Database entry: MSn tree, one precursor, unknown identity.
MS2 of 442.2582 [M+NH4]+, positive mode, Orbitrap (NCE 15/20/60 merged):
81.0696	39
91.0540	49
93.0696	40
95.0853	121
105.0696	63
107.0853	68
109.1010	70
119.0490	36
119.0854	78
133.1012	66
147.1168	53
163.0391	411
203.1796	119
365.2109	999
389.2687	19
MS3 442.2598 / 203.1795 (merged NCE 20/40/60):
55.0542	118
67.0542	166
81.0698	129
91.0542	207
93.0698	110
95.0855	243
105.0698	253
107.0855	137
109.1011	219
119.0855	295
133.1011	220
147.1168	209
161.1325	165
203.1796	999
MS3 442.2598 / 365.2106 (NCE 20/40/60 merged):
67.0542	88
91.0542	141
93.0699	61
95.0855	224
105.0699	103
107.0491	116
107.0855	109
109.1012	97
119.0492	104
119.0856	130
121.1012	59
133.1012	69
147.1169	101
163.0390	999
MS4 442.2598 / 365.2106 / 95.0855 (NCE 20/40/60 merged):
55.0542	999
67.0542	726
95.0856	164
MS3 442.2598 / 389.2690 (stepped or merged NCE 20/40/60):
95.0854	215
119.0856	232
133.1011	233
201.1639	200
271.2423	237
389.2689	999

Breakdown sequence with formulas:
C26H36NO5+, minus C11H13NO5 gives C15H23+
C26H36NO5+, minus C2H7NO2 gives C24H29O3+, minus C17H18O3 gives C7H11+
{"formula": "C26H32O5", "smiles": "C12CCC(=C)C(COc3ccc4ccc(=O)oc4c3)C1(C)CCC(OC(C)=O)C2(C)C", "name": "Coumarin, 7-((decahydro-6-hydroxy-5,5,8a-trimethyl-2-methylene-1-naphthyl)methoxy)-, acetate"}
